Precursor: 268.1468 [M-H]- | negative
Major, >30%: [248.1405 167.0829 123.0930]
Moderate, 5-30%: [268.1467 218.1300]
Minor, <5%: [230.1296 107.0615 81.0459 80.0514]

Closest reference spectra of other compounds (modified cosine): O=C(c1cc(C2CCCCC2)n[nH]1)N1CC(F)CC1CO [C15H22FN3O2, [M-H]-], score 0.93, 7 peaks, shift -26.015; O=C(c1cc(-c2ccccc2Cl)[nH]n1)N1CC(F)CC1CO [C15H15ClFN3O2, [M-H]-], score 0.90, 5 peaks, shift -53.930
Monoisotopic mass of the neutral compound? 269.1540
Formula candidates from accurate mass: C13H20FN3O2 (+0.5 ppm), C14H24NO2P (-1.4 ppm), C10H21F2N3O3 (-3.8 ppm), C11H25FNO3P (-5.7 ppm), C8H23N5O3S (+7.1 ppm); 11 CHNOPSFCl formulas within 10 ppm
What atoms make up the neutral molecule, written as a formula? C13H20FN3O2
Annotated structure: CC(C)(C)c1cc(C(=O)N2CC(F)CC2CO)[nH]n1
Identity: [(2S,4S)-1-(3-tert-butyl-1H-pyrazole-5-carbonyl)-4-fluoropyrrolidin-2-yl]methanol
Instrument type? Bruker timsTOF Pro 2
Which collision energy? stepped 20/40/60 eV
CCS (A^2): 167.9
